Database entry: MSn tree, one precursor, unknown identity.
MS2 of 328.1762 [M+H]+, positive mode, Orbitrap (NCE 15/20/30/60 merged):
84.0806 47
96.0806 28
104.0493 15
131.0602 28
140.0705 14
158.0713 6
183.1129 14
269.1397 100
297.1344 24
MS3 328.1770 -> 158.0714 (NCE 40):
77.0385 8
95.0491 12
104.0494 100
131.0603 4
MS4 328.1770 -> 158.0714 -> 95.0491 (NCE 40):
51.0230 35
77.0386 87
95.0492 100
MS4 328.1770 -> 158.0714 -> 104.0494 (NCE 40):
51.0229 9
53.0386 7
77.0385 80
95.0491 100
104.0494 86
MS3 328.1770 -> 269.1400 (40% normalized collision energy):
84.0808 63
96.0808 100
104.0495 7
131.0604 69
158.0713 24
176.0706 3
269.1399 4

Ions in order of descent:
C17H22N5O2+ -(C8H14N2O2)-> C9H8N3+ -(C2H2N2)-> C7H6N+
C17H22N5O2+ -(C2H5NO)-> C15H17N4O+
1. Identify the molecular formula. C17H21N5O2
2. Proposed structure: CNC(=O)C1CCCCN1C(=O)Cn1cnc(-c2ccccc2)n1
